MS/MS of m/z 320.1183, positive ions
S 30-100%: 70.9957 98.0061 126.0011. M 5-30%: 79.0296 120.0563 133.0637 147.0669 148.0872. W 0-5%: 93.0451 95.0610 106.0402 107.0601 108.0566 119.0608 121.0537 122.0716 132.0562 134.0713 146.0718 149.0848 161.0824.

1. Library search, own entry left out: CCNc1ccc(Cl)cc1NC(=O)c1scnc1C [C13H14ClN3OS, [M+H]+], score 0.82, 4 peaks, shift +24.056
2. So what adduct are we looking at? [M+H]+
3. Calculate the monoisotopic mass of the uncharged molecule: 319.1103
4. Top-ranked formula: C14H17N5O2S
5. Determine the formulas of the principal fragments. 148.0872 C8H10N3+; 147.0669 C7H7N4+; 134.0713 C7H8N3+; 126.0011 C5H4NOS+; 120.0563 C6H6N3+; 98.0061 C4H4NS+; 79.0296 C4H3N2+
6. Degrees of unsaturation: 9
7. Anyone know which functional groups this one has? amide; methoxy; piperazine; thiazole
8. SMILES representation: COCc1ncsc1C(=O)N1CCN(c2cnccn2)CC1
9. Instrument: Bruker timsTOF Pro 2
10. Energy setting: 60 eV
11. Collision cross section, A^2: 169.5
